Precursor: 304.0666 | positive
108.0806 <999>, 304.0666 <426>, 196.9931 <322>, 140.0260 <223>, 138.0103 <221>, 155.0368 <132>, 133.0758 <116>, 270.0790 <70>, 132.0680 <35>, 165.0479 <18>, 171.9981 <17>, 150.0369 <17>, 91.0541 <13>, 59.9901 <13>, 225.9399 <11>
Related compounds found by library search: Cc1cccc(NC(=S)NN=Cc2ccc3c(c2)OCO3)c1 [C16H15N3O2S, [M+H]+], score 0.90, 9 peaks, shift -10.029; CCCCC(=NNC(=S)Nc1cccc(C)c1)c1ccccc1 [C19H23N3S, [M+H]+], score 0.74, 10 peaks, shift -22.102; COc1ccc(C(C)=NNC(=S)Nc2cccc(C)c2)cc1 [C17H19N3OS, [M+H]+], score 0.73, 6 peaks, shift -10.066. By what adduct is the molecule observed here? [M+H]+. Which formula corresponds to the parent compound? C15H14ClN3S. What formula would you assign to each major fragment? 196.9931 C8H6ClN2S+; 155.0368 C7H8ClN2+; 140.0260 C7H7ClN+; 138.0103 C7H5ClN+; 108.0806 C7H10N+. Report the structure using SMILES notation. c1cc(NC(=S)NN=Cc2ccccc2Cl)ccc1C. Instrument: Orbitrap ID-X. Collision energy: 20% (normalized).
